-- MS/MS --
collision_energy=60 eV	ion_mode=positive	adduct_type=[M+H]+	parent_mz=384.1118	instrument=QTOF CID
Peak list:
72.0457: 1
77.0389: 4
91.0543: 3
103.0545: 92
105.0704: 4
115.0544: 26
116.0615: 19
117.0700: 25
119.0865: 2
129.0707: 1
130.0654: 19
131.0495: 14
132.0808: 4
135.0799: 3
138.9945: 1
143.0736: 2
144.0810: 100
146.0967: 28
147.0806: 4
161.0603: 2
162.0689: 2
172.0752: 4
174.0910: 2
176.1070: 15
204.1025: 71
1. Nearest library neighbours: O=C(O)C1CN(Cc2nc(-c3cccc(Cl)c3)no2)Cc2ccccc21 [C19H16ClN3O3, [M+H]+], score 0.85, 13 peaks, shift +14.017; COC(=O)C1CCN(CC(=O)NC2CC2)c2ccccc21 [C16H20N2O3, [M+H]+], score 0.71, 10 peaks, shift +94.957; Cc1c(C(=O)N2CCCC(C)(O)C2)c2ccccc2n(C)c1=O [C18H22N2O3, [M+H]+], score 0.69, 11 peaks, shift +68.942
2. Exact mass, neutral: 383.1037
3. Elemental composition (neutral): C20H18ClN3O3
4. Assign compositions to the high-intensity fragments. 204.1025 C12H14NO2+, 144.0810 C10H10N+, 103.0545 C8H7+
5. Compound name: methyl 2-{[5-(4-chlorophenyl)-1,3,4-oxadiazol-2-yl]methyl}-1,2,3,4-tetrahydroisoquinoline-4-carboxylate
6. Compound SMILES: COC(=O)C1CN(Cc2nnc(-c3ccc(Cl)cc3)o2)Cc2ccccc21
